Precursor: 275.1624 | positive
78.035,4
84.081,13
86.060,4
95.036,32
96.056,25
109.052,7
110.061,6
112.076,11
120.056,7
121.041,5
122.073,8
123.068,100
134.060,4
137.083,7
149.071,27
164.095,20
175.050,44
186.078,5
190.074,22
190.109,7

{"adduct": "[M+H]+", "formula": "C13H18N6O", "smiles": "n12ncnc1nc(CC)cc2NC1CCN(C)C(=O)C1", "instrument": "Bruker timsTOF Pro 2", "collision_energy": "60 eV", "ccs": "169.0"}
